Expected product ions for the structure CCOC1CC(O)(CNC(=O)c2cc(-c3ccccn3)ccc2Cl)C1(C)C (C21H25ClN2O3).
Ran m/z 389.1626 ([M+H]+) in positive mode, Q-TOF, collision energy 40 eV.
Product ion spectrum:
216.022 100 C12H7ClNO+
188.027 45 C11H7ClN+
233.049 15 C12H10ClN2O+
111.081 6 C7H11O+
190.043 3 C11H9ClN+
93.071 3 C7H9+
110.097 2 C7H12N+
CCS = 195.1
